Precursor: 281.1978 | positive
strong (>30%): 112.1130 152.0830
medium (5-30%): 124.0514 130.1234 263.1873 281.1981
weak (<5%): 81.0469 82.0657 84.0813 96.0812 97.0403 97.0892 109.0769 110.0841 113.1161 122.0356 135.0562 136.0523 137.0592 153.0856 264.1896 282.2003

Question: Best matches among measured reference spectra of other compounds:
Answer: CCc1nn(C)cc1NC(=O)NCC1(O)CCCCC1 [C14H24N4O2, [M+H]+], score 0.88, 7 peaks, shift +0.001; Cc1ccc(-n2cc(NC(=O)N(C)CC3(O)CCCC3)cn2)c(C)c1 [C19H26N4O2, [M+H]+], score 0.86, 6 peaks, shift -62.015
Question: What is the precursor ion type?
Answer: [M+H]+
Question: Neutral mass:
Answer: 280.1899
Question: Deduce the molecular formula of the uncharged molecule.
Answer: C14H24N4O2
Question: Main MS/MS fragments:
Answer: 263.1873 C14H23N4O+; 152.0830 C7H10N3O+; 130.1234 C7H16NO+; 124.0514 C5H6N3O+; 112.1130 C7H14N+; 97.0892 C6H11N+; 96.0812 C6H10N+
Question: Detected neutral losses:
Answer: H2O (water) to 263.1873
Question: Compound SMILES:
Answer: CCc1nn(C)cc1NC(=O)N1CCCC1C(C)(C)O
Question: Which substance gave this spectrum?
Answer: N-(3-ethyl-1-methyl-1H-pyrazol-4-yl)-2-(2-hydroxypropan-2-yl)pyrrolidine-1-carboxamide
Question: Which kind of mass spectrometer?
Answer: Bruker timsTOF Pro 2
Question: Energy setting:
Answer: stepped 20/40/60 eV
Question: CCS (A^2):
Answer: 170.2
